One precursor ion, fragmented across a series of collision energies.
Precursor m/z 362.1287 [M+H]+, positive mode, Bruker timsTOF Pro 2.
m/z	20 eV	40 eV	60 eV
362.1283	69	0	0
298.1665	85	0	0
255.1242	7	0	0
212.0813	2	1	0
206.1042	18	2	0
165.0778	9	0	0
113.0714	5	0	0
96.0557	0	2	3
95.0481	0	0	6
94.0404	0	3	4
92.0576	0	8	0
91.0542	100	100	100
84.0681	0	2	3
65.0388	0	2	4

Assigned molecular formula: C16H19N5O3S
Which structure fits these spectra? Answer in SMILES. Nc1nccnc1C(=O)N1CCN(S(=O)(=O)Cc2ccccc2)CC1
